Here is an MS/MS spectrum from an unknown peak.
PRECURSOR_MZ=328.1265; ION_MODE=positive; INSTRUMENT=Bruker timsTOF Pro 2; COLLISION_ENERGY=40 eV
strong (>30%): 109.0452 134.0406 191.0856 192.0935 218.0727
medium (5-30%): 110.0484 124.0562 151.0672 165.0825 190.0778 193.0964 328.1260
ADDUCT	[M+H]+
FORMULA	C18H15F2N3O
SMILES	Cn1cnc(-c2ccc(F)cc2)c1NC(=O)Cc1cccc(F)c1
NAME	2-(3-fluorophenyl)-N-[4-(4-fluorophenyl)-1-methyl-1H-imidazol-5-yl]acetamide
